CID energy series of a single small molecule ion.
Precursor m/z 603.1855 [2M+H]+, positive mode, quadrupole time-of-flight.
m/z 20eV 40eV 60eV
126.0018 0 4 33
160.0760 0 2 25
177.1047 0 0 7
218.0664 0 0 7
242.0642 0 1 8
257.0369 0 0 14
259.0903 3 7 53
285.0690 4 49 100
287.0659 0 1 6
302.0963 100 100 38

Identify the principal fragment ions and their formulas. 285.0690 C15H13N2O2S+; 259.0903 C14H15N2OS+; 160.0760 C10H10NO+; 126.0018 C5H4NOS+. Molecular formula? C15H15N3O2S. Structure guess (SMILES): Cc1nscc1C(=O)N1CCCc2cc(C(N)=O)ccc21. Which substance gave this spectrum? 1-(3-methyl-1,2-thiazole-4-carbonyl)-1,2,3,4-tetrahydroquinoline-6-carboxamide.
